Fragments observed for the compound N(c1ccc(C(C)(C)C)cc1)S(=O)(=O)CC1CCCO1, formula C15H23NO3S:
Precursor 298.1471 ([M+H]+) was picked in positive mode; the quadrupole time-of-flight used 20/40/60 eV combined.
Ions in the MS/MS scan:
+++ (>30%):
134.0974 [C9H12N+],149.1208 [C10H15N+]
++ (5-30%):
106.0661,148.1129 [C10H14N+],178.1235,234.1862,242.0856 [C11H16NO3S+],298.1479 [C15H24NO3S+]
